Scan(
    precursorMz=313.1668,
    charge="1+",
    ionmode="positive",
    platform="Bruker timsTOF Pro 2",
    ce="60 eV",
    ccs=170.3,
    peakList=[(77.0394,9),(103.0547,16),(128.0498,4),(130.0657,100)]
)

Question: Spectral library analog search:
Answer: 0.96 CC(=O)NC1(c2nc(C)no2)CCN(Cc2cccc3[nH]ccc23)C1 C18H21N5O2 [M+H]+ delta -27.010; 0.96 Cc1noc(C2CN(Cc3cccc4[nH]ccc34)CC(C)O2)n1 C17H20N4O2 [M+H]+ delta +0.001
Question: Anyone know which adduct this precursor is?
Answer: [M+H]+
Question: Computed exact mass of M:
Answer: 312.1586
Question: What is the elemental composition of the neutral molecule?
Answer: C17H20N4O2
Question: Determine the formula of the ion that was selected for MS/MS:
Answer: C17H21N4O2+
Question: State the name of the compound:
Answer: [(1H-indol-7-yl)methyl]({[(2R,5S)-5-(3-methyl-1,2,4-oxadiazol-5-yl)oxolan-2-yl]methyl})amine
Question: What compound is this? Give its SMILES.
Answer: Cc1noc(C2CCC(CNCc3cccc4cc[nH]c34)O2)n1
